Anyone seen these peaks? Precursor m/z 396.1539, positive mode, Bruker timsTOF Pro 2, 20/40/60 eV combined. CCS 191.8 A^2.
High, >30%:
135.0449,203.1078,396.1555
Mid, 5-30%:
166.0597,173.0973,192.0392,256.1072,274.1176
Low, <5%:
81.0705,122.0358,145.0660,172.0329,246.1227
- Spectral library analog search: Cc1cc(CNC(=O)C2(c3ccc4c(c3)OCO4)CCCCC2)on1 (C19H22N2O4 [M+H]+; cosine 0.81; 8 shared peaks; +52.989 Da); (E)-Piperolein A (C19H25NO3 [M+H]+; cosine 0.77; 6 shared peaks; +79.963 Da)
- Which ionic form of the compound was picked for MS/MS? [M+H]+
- Possible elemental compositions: C19H20F3N3O3 (+2.4 ppm), C17H22F5N3S (+2.9 ppm), C13H22F5N3O5 (-3.4 ppm), C15H26ClF4NO4 (-5.1 ppm), C9H24ClF2N9O2S (+9.1 ppm); 128 CHNOPSFCl formulas within 10 ppm
- Composition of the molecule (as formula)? C19H20F3N3O3
- Which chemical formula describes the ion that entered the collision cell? C19H21F3N3O3+
- Unsaturation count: 10
- Structure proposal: O=C(Nc1ccn(CC(F)(F)F)n1)C1(c2ccc3c(c2)OCO3)CCCCC1
